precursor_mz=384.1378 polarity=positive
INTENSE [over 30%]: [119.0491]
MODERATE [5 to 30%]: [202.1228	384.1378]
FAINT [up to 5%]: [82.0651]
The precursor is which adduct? [M+H]+
Write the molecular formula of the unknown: C20H21N3O3S
Ion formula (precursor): C20H22N3O3S+
Top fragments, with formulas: 202.1228 C13H16NO+; 119.0491 C8H7O+
Structure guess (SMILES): Cc1ccc(C(=O)N2CCC(N=C3NS(=O)(=O)c4ccccc43)CC2)cc1
Which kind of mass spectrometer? Orbitrap ID-X
Collision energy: 20% (normalized)
